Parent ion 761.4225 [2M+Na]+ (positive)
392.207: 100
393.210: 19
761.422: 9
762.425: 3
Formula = C20H27N5O2
Instrument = Bruker timsTOF Pro 2
Collision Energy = 20 eV
Ccs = 287.1
